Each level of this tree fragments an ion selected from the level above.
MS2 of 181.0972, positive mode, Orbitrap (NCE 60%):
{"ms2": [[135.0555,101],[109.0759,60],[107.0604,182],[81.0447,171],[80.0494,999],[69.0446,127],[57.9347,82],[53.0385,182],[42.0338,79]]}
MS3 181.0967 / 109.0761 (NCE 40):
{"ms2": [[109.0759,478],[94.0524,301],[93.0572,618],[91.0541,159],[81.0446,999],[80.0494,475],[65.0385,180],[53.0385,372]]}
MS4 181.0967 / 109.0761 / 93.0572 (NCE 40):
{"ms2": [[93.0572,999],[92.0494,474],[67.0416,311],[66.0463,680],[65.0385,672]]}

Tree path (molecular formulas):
C9H13N2O2+, minus C3H4O2 gives C6H9N2+, minus H2N gives C6H7N+
Precursor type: [M+H]+
Elemental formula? C9H12N2O2
Structure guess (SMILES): CCn1cc(C(=O)O)c(C2CC2)n1
Can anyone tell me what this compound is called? 3-cyclopropyl-1-ethyl-1H-pyrazole-4-carboxylic acid
